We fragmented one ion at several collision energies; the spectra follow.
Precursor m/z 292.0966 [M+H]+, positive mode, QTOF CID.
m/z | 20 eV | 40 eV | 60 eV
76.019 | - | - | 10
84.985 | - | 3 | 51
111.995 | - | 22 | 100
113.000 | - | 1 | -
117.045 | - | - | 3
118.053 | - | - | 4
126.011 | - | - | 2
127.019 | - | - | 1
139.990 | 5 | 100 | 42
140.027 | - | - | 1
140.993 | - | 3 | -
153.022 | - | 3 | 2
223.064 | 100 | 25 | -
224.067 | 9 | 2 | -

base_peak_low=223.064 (C11H12ClN2O+); base_peak_high=111.995 (C5H3ClN+)
Which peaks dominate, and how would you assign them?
223.064 C11H12ClN2O+, 139.990 C6H3ClNO+, 111.995 C5H3ClN+
Assigned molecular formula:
C13H14ClN5O
Identify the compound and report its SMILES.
O=C(c1ccncc1Cl)N1CCCC1Cn1ccnn1
